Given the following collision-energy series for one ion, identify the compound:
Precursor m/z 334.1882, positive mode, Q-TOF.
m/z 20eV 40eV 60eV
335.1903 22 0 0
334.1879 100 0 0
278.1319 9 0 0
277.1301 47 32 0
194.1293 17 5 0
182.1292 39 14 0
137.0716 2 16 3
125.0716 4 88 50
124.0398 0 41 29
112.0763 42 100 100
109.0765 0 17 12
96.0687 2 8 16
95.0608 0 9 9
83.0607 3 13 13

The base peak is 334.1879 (C16H24N5O3+) when the collision energy is low and 112.0763 (C6H10NO+) when it is high.
adduct	[M+H]+
fragments	277.1301 C13H17N4O3+, 194.1293 C10H16N3O+, 182.1292 C9H16N3O+, 137.0716 C7H9N2O+, 125.0716 C6H9N2O+, 124.0398 C6H6NO2+, 112.0763 C6H10NO+, 109.0765 C6H9N2+
formula	C16H23N5O3
smiles	CCc1ocnc1C(=O)NCC1OCCN(C)C1c1cncn1C
